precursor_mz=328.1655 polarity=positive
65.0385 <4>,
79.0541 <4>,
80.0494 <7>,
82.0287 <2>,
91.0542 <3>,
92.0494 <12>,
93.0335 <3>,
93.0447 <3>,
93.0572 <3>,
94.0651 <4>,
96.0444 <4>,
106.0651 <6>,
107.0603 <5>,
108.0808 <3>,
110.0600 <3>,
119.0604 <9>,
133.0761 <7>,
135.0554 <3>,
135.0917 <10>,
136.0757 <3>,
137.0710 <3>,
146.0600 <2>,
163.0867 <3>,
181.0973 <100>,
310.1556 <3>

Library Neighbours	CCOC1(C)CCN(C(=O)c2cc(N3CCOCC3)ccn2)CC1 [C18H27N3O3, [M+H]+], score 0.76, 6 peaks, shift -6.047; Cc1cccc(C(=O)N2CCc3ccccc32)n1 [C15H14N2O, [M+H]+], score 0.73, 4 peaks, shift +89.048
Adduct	[M+H]+
Candidate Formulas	C18H21N3O3 (-0.2 ppm), C13H22ClN7O (+2.4 ppm), C13H24F3N3OS (-3.0 ppm), C11H18FN9O2 (+4.5 ppm); 17 CHNOPSFCl formulas within 5 ppm
Formula	C18H21N3O3
Groups	amide; methoxy; benzene ring; pyridine; morpholine
Smiles	n1ccc(N2CCOCC2)cc1C(=O)Nc1cc(C)ccc1OC
Instrument	Orbitrap ID-X
Collision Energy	NCE 60%
